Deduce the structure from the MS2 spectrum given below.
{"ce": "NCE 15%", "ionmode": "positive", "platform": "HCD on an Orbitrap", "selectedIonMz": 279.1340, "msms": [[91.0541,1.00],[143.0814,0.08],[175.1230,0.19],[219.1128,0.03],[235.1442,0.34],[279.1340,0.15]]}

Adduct [M+H]+ -> M = 279.1340 - 1.0073 = 278.1267 Da
The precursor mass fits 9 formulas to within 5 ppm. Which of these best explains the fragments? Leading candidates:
C14H18N2O4 +0.2 ppm, 100%
C8H19N6O3P +3.9 ppm, 79%
C15H14N6 -4.6 ppm, 73%
Consensus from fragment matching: C14H18N2O4 (+0.2 ppm error, RDBE 7).
Key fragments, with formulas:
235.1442 C13H19N2O2+, loss of carbon dioxide (CO2)
219.1128 C12H15N2O2+, loss of C2H4O2
175.1230 C11H15N2+, loss of C3H4O4
143.0814 C6H11N2O2+, loss of C8H8O2
91.0541 C7H7+, loss of C7H12N2O4; benzyl/tropylium
Match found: C14H18N2O4 / C1NCCN(C(=O)OCc2ccccc2)C1C(=O)OC
